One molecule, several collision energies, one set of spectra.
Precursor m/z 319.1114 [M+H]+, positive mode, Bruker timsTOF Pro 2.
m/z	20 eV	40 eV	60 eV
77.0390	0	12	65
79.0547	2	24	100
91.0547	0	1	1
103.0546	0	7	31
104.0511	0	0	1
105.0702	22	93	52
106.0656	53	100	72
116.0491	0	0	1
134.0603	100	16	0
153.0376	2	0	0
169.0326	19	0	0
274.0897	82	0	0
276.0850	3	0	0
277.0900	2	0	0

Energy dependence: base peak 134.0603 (C8H8NO+) at low CE -> 79.0547 (C6H7+) at high CE.
Q: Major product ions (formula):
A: 274.0897 C15H16NO2S+, 169.0326 C8H9O2S+, 134.0603 C8H8NO+, 106.0656 C7H8N+, 105.0702 C8H9+, 103.0546 C8H7+, 79.0547 C6H7+, 77.0390 C6H5+
Q: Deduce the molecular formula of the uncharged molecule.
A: C16H18N2O3S
Q: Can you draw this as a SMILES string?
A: Cc1ccc(C)c(S(=O)(=O)NC(C(N)=O)c2ccccc2)c1
